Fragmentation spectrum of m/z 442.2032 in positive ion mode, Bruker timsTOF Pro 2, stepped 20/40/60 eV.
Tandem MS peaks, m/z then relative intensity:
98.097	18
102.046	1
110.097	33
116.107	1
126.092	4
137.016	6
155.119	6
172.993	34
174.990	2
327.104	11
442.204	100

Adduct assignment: [M+H]+. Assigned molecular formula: C22H33Cl2N3O2. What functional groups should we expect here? amide, tertiary amine, benzene ring, piperidine, pyrrolidine, aryl chloride. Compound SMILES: CC(NC(=O)C(C)N1CCC(OCCN2CCCC2)CC1)c1ccc(Cl)cc1Cl.
